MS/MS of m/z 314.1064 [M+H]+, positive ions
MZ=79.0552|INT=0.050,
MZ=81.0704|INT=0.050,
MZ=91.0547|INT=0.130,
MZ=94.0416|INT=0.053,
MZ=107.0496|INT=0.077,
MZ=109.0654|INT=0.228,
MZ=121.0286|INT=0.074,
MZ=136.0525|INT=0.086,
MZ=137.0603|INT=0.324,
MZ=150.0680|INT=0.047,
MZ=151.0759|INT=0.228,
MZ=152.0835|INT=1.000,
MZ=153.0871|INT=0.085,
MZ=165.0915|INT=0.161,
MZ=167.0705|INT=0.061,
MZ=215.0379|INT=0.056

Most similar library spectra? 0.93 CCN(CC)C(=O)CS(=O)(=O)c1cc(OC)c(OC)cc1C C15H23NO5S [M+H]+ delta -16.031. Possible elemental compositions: C12H13F2N5O3 (+1.5 ppm), C10H15F4N5S (+2.2 ppm), C14H19NO5S (+2.3 ppm), C16H21Cl2NO (-2.9 ppm), C10H12F5N5O (+9.3 ppm); 44 CHNOPSFCl formulas within 10 ppm. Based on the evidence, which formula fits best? C14H19NO5S. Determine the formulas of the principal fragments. 152.0835 C9H12O2+, 151.0759 C9H11O2+, 137.0603 C8H9O2+, 109.0654 C7H9O+, 91.0547 C7H7+. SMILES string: COc1cc(C)c(S(=O)(=O)CC(=O)NC2CC2)cc1OC. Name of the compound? N-cyclopropyl-2-(4,5-dimethoxy-2-methylbenzenesulfonyl)acetamide. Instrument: Bruker timsTOF Pro 2. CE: stepped 20/40/60 eV. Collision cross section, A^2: 172.8.
